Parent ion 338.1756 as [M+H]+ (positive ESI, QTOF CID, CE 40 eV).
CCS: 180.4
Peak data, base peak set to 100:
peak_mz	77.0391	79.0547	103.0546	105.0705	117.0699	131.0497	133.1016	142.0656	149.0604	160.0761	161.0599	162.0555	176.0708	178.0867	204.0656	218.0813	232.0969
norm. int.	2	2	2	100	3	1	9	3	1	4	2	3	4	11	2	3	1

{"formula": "C21H23NO3", "smiles": "Cc1ccc(CC(C)C(=O)N2CCc3ccc(C(=O)O)cc3C2)cc1"}
